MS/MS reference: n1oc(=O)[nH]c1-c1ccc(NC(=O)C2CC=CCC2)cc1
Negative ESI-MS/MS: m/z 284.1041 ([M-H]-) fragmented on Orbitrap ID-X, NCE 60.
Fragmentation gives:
{41.998, 100} = CNO-;{105.046, 4};{131.049, 5};{133.041, 9} = C7H5N2O-
